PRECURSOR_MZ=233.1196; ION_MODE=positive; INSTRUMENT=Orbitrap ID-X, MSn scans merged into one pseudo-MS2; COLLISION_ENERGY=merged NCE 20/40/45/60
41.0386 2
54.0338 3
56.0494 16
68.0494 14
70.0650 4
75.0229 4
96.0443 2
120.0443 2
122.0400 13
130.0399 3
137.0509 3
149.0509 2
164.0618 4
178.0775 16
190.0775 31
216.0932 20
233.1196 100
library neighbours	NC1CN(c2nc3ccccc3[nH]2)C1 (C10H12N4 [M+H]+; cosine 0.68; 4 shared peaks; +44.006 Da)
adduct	[M+H]+
candidate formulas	C12H13FN4 (-0.4 ppm), C11H20O3S (-4.3 ppm)
formula	C12H13FN4
precursor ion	C12H14FN4+
fragments	216.0932 C12H11FN3+, 190.0775 C10H9FN3+, 178.0775 C9H9FN3+, 164.0618 C8H7FN3+, 75.0229 C6H3+, 70.0650 C4H8N+, 68.0494 C4H6N+, 56.0494 C3H6N+
groups	primary amine; benzene ring; aryl fluoride
smiles	NC1CCc2nnc(-c3ccccc3F)n2C1
